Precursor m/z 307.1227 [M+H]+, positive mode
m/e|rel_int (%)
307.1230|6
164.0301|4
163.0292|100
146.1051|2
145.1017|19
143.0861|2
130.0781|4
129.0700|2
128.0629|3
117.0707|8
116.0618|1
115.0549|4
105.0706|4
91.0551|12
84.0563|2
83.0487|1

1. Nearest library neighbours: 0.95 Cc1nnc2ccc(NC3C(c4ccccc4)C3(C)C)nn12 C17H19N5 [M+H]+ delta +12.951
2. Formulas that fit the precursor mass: C22H14N2 (-0.9 ppm), C14H18N4O2S (+1.2 ppm), C12H17F3N4S (+9.2 ppm); 41 CHNOPSFCl formulas within 10 ppm
3. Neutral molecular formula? C14H18N4O2S
4. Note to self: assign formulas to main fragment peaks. 145.1017 C11H13+, 117.0707 C9H9+, 91.0551 C7H7+
5. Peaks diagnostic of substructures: 91.0551 = benzyl/tropylium
6. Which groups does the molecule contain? sulfonamide, benzene ring
7. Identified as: rac-N-[(1R,3S)-2,2-dimethyl-3-phenylcyclopropyl]-1-methyl-1H-1,2,3-triazole-5-sulfonamide
8. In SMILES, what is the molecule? Cn1nncc1S(=O)(=O)NC1C(c2ccccc2)C1(C)C
9. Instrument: Bruker timsTOF Pro 2
10. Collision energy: stepped 20/40/60 eV
11. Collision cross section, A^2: 170.0
